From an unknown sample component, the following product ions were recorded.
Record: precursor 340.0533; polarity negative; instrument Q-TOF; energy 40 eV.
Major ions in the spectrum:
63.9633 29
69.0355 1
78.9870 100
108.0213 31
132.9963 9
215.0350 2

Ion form [M-H]-; neutral M computed as 340.0533 + 1.0073 = 341.0606.
Entry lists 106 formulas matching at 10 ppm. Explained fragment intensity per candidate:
C9H13F2N5O5S +0.1 ppm, 100%
C7H15F4N5O2S2 +0.7 ppm, 100%
C14H16ClN3O3S +1.4 ppm, 100%
C13H16N3O4PS +1.9 ppm, 100%
C12H15N5O3S2 -3.1 ppm, 100%
C14H16ClN3O3S and C12H15N5O3S2 explain the fragments about equally well. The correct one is C14H16ClN3O3S (+1.4 ppm, RDBE 8).
The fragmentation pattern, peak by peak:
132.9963 C4H5O3S-, loss of C10H10ClN3
78.9870 CH3O2S-, loss of C13H12ClN3O
63.9633 O2S-, loss of C14H15ClN3O
Compound: CS(=O)(=O)CCC(=O)Nc1cnn(Cc2ccc(Cl)cc2)c1; Formula: C14H16ClN3O3S
